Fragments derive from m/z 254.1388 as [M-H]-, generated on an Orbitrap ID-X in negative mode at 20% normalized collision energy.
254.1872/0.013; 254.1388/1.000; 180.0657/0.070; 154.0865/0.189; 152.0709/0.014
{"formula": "C13H21NO4", "precursor_ion": "C13H20NO4-", "fragments": "180.0657 C9H10NO3-, 154.0865 C8H12NO2-", "groups": "carboxylic acid, carbamate, pyrrolidine", "smiles": "CC(C)(C)OC(=O)N1C(C(=O)O)CC2CCCC21"}
